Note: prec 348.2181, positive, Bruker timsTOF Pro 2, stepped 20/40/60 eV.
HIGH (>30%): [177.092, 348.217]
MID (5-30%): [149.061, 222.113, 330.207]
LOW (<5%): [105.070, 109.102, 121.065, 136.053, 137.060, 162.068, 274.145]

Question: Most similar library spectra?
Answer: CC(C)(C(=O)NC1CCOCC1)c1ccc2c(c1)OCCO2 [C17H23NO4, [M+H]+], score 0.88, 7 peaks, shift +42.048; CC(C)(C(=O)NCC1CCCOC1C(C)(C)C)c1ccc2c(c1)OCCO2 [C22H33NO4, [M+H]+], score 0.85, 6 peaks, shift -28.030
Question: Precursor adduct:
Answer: [M+H]+
Question: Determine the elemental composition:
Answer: C20H29NO4
Question: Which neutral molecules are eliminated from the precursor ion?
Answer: H2O (water) to 330.207
Question: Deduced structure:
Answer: CC1(C)CC(NC(=O)C(C)(C)c2ccc3c(c2)OCCO3)C(C)(C)O1
